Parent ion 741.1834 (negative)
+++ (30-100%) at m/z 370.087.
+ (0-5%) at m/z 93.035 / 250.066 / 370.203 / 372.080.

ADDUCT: [2M-H]-
FORMULA: C18H17N3O4S
RDBE: 12
SMILES: Cc1oc(-c2cccs2)nc1C(=O)NCCNC(=O)c1ccc(O)cc1
INSTRUMENT: Bruker timsTOF Pro 2
COLLISION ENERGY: 40 eV
CCS: 249.4
